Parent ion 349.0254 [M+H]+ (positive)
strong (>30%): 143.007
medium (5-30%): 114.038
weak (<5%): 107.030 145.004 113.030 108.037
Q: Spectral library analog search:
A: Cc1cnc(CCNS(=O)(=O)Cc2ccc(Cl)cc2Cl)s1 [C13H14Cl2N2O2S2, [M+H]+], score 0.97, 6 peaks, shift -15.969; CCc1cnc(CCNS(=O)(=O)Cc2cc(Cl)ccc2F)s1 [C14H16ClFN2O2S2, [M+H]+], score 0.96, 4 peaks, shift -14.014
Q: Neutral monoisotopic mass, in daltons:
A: 348.0169
Q: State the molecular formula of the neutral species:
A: C13H14ClFN2O2S2
Q: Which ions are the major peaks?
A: 143.007 C7H5ClF+
Q: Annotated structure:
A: Cc1cnc(CCNS(=O)(=O)Cc2ccc(F)c(Cl)c2)s1
Q: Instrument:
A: Bruker timsTOF Pro 2
Q: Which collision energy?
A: 40 eV
Q: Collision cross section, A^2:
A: 173.4
